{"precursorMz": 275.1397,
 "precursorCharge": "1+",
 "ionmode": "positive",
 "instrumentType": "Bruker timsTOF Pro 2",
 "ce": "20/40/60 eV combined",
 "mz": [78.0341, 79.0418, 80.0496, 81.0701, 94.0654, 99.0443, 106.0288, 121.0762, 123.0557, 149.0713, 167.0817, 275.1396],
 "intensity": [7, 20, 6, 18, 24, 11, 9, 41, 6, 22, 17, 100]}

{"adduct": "[M+H]+", "precursor_ion": "C15H19N2O3+", "fragments": "149.0713 C8H9N2O+; 121.0762 C7H9N2+; 94.0654 C6H8N+", "formula": "C15H18N2O3", "groups": "ester; amide; pyridine", "smiles": "C(COC(=O)C1CC=CCC1)NC(=O)c1ccncc1"}
